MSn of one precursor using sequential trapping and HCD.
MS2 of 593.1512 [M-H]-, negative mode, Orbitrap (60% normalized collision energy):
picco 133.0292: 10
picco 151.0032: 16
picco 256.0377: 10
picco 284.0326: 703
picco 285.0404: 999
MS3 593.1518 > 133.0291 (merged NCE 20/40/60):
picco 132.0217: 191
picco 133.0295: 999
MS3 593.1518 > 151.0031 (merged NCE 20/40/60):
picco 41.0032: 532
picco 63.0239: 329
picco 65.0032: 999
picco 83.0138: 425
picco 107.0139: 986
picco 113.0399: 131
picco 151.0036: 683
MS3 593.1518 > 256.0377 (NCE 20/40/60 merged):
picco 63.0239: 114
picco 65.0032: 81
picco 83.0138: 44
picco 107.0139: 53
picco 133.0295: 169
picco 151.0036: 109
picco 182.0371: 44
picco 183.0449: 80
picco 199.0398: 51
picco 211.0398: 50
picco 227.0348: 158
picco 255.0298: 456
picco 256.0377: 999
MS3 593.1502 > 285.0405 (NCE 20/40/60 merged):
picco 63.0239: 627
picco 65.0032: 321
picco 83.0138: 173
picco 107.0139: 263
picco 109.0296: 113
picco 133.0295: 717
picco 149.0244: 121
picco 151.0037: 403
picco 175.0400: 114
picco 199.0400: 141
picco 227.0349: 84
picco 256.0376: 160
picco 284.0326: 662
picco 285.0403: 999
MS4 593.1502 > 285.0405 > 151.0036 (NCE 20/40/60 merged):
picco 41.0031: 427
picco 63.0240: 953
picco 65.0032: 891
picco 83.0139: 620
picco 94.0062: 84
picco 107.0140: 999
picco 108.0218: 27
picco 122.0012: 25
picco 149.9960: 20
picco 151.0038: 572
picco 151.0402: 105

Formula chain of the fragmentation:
C27H29O15- -(C19H24O13)-> C8H5O2-
C27H29O15- -(C13H21O10)-> C14H8O5-
C27H29O15- -(C12H20O9)-> C15H9O6-
formula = C27H30O15
smiles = CC1OC(OC2C(Oc3cc(O)c4c(=O)cc(-c5ccc(O)c(O)c5)oc4c3)OC(CO)C(O)C2O)C(O)C(O)C1O
name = Lonicerin
reported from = Cynara cardunculus, Mentha x piperita and 18 more
